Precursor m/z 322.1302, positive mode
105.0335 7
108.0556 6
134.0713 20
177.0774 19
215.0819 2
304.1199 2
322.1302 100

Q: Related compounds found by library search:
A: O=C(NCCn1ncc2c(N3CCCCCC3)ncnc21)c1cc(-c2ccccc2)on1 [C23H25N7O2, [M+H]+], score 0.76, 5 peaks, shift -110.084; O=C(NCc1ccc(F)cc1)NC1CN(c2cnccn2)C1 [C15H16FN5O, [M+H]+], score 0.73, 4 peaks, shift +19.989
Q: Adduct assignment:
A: [M+H]+
Q: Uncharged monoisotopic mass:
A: 321.1226
Q: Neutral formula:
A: C17H15N5O2
Q: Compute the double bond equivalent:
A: 13
Q: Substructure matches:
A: amide; benzene ring
Q: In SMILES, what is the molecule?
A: O=C(NC1CN(c2cnccn2)C1)c1cc(-c2ccccc2)on1
Q: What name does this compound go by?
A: 5-phenyl-N-[1-(pyrazin-2-yl)azetidin-3-yl]-1,2-oxazole-3-carboxamide
Q: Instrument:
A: Orbitrap ID-X
Q: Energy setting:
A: 20% (normalized)
